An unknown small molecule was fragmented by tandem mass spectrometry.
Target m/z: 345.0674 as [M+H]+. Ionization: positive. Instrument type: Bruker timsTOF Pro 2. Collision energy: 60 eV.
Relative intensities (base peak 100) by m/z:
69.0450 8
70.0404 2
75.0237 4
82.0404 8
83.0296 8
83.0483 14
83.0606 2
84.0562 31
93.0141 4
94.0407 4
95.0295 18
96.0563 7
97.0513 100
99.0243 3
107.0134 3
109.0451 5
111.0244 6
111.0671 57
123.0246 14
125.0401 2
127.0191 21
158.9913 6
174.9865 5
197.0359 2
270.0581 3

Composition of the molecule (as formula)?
C12H13FN4O5S
Name:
2-(2-fluoro-4-{[(1-methyl-1H-1,2,3-triazol-5-yl)methyl]sulfamoyl}phenoxy)acetic acid
Structure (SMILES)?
Cn1nncc1CNS(=O)(=O)c1ccc(OCC(=O)O)c(F)c1
